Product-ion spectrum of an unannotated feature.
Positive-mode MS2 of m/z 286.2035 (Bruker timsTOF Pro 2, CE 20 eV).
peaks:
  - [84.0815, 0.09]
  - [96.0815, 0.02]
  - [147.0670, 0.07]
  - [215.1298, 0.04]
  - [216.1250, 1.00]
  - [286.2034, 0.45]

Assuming [M+H]+, subtracting the adduct gives 286.2035 - 1.0073 = 285.1962 Da for the neutral.
Accurate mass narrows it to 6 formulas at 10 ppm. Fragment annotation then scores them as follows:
C13H24FN5O -0.9 ppm, 0%
C16H23N5 +3.1 ppm, 91%
C15H28ClN3 -3.3 ppm, 0%
C15H27NO4 +7.8 ppm, 0%
C13H27N5S -8.7 ppm, 0%
Best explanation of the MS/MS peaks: C16H23N5 (+3.1 ppm, RDBE 8).
Taking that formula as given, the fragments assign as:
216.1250 C11H14N5+, loss of C5H10
215.1298 C12H15N4+, loss of pyrrolidine (C4H9N)
147.0670 C7H7N4+, loss of C9H17N
84.0815 C5H10N+, loss of C11H14N4
Which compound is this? 5-[5'-(propan-2-yl)-[1,3'-bipyrrolidin]-1'-yl]pyrazine-2-carbonitrile, C16H23N5, SMILES CC(C)C1CC(N2CCCC2)CN1c1cnc(C#N)cn1.
